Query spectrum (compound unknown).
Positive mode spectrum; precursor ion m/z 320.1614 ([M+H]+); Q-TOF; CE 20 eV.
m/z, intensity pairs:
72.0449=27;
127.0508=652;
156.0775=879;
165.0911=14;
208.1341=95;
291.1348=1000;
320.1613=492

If [M+H]+ is correct, the neutral compound is 320.1614 - 1.0073 = 319.1541 Da.
Candidates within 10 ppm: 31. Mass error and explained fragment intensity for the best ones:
C13H22FN3O5 -0.7 ppm, 100%
C9H21N9O2S +0.7 ppm, 100%
C16H21N3O4 +2.9 ppm, 100%
C11H22ClN7O2 +5.6 ppm, 100%
Tied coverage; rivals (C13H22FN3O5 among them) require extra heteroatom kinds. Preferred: C16H21N3O4, +2.9 ppm, RDBE 8.
Main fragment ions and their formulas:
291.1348 C15H19N2O4+, loss of CH3N
208.1341 C12H18NO2+, loss of C4H4N2O2
156.0775 C6H10N3O2+, loss of C10H12O2
127.0508 C5H7N2O2+, loss of C11H15NO2
Identity: N-{2-[(2,2-dimethyl-2,3-dihydro-1-benzofuran-7-yl)oxy]ethyl}-2-oxoimidazolidine-4-carboxamide, C16H21N3O4, structure CC1(C)Cc2cccc(OCCNC(=O)C3CNC(=O)N3)c2O1.
